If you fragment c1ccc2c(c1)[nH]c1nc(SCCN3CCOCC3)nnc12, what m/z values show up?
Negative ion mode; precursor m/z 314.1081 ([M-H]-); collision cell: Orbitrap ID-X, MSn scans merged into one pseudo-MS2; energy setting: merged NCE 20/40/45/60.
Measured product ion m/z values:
strong (>30%): 57.976 142.041 201.024 314.109
medium (5-30%): 115.030 172.010 227.040
weak (<5%): 41.014 64.019 66.010 141.046 167.036 169.052
